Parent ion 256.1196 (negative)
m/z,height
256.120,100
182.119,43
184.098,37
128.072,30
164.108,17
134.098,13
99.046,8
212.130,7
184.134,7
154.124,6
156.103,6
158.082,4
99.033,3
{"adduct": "[M-H]-", "formula": "C12H19NO5", "fragments": "212.130 C11H18NO3-, 184.134 C10H18NO2-, 184.098 C9H14NO3-, 182.119 C10H16NO2-, 164.108 C10H14NO-, 134.098 C9H12N-, 128.072 C6H10NO2-, 99.046 C5H7O2-", "smiles": "O=C(O)CN(C(=O)C1CCCO1)C1CCOCC1", "name": "2-[N-(oxan-4-yl)-1-(oxolan-2-yl)formamido]acetic acid", "instrument": "Bruker timsTOF Pro 2", "collision_energy": "20 eV", "ccs": "162.5"}
